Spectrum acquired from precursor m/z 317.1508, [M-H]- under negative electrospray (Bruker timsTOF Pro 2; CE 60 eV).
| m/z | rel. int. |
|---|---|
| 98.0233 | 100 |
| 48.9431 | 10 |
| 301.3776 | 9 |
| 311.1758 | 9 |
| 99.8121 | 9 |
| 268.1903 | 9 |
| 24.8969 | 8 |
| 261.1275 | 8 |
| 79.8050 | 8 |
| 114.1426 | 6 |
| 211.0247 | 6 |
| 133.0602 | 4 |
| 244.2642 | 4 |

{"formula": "C17H22N2O4", "groups": "ester, amide, alcohol, methoxy, benzene ring, indole", "smiles": "CCC(O)CC(=O)NC(Cc1c[nH]c2ccccc12)C(=O)OC"}
